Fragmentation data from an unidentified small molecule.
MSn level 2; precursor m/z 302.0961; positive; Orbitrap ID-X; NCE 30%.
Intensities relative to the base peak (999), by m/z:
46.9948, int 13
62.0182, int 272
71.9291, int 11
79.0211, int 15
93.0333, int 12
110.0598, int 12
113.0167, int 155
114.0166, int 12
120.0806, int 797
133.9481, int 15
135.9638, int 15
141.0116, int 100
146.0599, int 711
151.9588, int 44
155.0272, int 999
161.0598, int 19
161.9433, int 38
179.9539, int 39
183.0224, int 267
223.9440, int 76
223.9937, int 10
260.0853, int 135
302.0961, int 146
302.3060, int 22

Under [M+H]+, neutral M equals 302.0961 - 1.0073 = 301.0888 Da.
22 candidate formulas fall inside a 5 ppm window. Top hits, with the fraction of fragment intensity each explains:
C7H17ClFN7OS +0.1 ppm, 64%
C15H15N3O2S +1.1 ppm, 93%
C14H17ClFNO3 +2.4 ppm, 72%
C12H16FN3O3S -2.7 ppm, 90%
C13H20NO3PS -4.4 ppm, 49%
Taking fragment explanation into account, C15H15N3O2S ranks highest (+1.1 ppm; RDBE 10).
Here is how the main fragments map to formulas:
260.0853 C13H14N3OS+, loss of ketene (C2H2O)
183.0224 C7H7N2O2S+, loss of C8H9N
155.0272 C6H7N2OS+, loss of C9H9NO
146.0599 C9H8NO+, loss of C6H8N2OS
141.0116 C5H5N2OS+, loss of C10H11NO
120.0806 C8H10N+, loss of C7H6N2O2S
113.0167 C4H5N2S+, loss of C11H11NO2
What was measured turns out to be CC(=O)Nc1nc(CC(=O)N2CCc3ccccc32)cs1, i.e. C15H15N3O2S.
